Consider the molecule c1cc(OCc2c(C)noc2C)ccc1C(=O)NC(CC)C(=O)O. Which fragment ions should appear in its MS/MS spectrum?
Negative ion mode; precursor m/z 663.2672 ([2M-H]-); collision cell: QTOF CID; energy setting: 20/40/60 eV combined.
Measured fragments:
dominant (> 30 %)	331.1301 [C17H19N2O5-]
intermediate (5–30 %)	162.0556 [C9H8NO2-],178.0871 [C10H12NO2-]
minor (≤ 5 %)	176.0718 [C10H10NO2-]
CCS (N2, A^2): 259.7
